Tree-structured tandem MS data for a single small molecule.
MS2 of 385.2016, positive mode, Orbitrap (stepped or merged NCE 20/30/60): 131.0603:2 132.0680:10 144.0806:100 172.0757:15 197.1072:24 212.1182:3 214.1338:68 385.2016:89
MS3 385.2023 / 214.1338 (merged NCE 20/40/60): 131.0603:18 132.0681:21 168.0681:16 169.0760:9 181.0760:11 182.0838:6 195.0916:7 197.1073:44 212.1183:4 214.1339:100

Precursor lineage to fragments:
C24H25N4O+, minus C11H9NO gives C13H16N3+
Adduct: [M+H]+
Formula: C24H24N4O
Smiles: Cn1cc(CC(=O)N2CCC(c3ccc4cccnc4n3)CC2)c2ccccc21
Name: 2-(1-methyl-1H-indol-3-yl)-1-[4-(1,8-naphthyridin-2-yl)piperidin-1-yl]ethan-1-one
